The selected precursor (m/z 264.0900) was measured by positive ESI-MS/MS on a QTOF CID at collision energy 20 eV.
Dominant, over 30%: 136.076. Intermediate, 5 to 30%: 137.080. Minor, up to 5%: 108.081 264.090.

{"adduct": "[M+H]+", "candidate_formulas": "C13H14ClN3O (+0.7 ppm), C6H16F2N3O4P (-7.3 ppm), C14H9N5O (+7.7 ppm), C8H16F3NO3S (+9.2 ppm); 23 CHNOPSFCl formulas within 10 ppm", "formula": "C13H14ClN3O", "fragments": "136.076 C8H10NO+", "groups": "pyridine; aryl chloride", "smiles": "Cc1cc(C)c(CNc2ccc(Cl)cn2)c(=O)[nH]1"}
